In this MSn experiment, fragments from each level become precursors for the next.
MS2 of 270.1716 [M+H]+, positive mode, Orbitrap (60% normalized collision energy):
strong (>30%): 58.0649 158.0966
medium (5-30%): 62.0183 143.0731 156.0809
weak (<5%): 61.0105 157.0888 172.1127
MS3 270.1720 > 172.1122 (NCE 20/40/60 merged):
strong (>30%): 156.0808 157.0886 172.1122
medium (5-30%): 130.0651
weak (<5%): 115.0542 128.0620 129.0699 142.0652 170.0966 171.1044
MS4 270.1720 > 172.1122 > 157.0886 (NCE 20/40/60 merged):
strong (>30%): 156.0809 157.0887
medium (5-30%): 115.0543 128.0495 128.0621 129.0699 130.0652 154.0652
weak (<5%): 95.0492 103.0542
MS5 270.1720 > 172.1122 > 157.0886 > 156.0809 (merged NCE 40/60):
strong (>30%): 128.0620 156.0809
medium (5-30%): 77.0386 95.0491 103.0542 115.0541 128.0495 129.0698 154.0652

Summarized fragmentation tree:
C15H20N5+ -(C3H6N4)-> C12H14N+ -(CH3)-> C11H11N+ -(H)-> C11H10N+
Anyone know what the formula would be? C15H19N5
What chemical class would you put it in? Organoheterocyclic compounds > Indoles and derivatives > Tryptamines and derivatives
Annotated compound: rizatriptan
2D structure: n1(Cc2ccc3[nH]cc(CCN(C)C)c3c2)cncn1
